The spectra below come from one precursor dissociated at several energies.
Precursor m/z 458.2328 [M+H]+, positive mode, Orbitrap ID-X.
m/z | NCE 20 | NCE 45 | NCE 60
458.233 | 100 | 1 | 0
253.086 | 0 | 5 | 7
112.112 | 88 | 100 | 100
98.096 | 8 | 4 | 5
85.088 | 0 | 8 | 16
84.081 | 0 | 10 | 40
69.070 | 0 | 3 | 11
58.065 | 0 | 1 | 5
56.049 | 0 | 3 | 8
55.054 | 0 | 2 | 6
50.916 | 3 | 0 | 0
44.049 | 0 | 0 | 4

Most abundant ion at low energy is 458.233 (C29H32NO4+); at high energy it is 112.112 (C7H14N+).
fragments: 112.112 C7H14N+; 85.088 C5H11N+; 84.081 C5H10N+; 69.070 C5H9+
formula: C29H31NO4
class: Phenylpropanoids and polyketides > Flavonoids > Hydroxyflavonoids
smiles: c1(O)ccc2c(c1)OC(c1ccc(OCCN3CCCCC3)cc1)C(c1ccc(O)cc1)=C2C
name: rac-Acolbifene
